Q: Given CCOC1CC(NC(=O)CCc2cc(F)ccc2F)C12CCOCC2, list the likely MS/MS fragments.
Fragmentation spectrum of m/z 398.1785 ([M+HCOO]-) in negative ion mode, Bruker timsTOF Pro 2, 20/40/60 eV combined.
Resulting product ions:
ion 139.037: 0.02 "C8H5F2-"
ion 146.041: 0.03 "C9H5FN-"
ion 148.056: 0.03 "C9H7FN-"
ion 164.050: 0.04
ion 167.031: 0.06 "C9H5F2O-"
ion 286.125: 0.07 "C17H17FNO2-"
ion 306.131: 0.05 "C17H18F2NO2-"
ion 332.167: 0.47 "C19H23FNO3-"
ion 352.173: 1.00 "C19H24F2NO3-"
ion 398.178: 0.03
